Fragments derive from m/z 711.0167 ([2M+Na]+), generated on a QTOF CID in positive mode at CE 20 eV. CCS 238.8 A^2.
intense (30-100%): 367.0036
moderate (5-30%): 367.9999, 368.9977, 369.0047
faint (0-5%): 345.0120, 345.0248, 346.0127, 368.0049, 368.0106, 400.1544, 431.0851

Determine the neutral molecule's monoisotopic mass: 344.0135. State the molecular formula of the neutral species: C15H9ClN4O2S. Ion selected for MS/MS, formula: C30H18Cl2N8NaO4S2+.
